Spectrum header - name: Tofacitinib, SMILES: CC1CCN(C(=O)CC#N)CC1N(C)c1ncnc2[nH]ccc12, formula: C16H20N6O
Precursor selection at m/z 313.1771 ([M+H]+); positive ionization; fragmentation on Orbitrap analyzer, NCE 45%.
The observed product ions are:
56.0494 0.027
81.0697 0.111
82.0649 0.033
98.0962 0.308
124.0755 0.063
149.0820 1.000
165.1021 0.058
173.0820 0.153
174.0898 0.029
246.1710 0.022
313.1767 0.154
